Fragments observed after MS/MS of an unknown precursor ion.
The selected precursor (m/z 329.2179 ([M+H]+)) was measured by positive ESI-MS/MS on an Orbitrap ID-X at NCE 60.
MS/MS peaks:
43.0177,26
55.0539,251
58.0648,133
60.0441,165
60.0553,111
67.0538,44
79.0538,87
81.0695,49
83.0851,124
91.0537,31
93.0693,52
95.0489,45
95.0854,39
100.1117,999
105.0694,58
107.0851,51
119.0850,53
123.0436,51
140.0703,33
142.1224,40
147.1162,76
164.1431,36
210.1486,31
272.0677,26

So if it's [M+H]+, the molecule itself is 329.2179 - 1.0073 = 328.2106 Da.
We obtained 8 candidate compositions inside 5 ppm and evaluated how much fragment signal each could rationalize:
C13H30F2N4OS -0.7 ppm, 71%
C15H28N4O4 -1.3 ppm, 96%
C9H29N8O3P +1.8 ppm, 78%
C16H29FN4S +2.8 ppm, 83%
C14H31F2N2O2P +4.6 ppm, 70%
With C15H28N4O4, the peak at m/z 60.0441 becomes C2H6NO+; with C16H29FN4S it stays unassigned.
Formula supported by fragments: C15H28N4O4, -1.3 ppm, RDBE 4.
Diagnostic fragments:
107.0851 C8H11+, loss of C7H18N4O4
100.1117 C6H14N+, loss of C9H15N3O4
93.0693 C7H9+, loss of C8H20N4O4
83.0851 C6H11+, loss of C9H18N4O4
79.0538 C6H7+, loss of C9H22N4O4
60.0553 CH6N3+, loss of C14H23NO4
60.0441 C2H6NO+, loss of C13H23N3O3
58.0648 C3H8N+, loss of C12H21N3O4
55.0539 C4H7+, loss of C11H22N4O4
Cleaved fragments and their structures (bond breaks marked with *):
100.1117 *NC(*)C(CC)CC
83.0851 *C(*)C(CC)CC
60.0553 *N=C(N)N
60.0441 *NC(C)=O
The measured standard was Peramivir (C15H28N4O4), SMILES CCC(CC)C(NC(C)=O)C1C(N=C(N)N)CC(C(=O)O)C1O.
This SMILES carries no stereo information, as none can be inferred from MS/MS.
